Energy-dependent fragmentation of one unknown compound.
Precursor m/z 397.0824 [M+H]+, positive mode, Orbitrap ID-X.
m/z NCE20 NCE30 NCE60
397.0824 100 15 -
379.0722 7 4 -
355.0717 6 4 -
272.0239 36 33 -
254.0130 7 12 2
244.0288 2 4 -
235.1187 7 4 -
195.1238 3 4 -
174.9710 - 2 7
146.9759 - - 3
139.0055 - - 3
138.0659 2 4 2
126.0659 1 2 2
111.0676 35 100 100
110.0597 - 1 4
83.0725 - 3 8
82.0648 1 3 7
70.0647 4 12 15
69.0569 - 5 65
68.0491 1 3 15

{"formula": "C17H18Cl2N4O3", "name": "N-(1-{1-[2-(2,4-dichlorophenoxy)acetyl]pyrrolidin-3-yl}-1H-pyrazol-4-yl)acetamide", "smiles": "CC(=O)Nc1cnn(C2CCN(C(=O)COc3ccc(Cl)cc3Cl)C2)c1"}
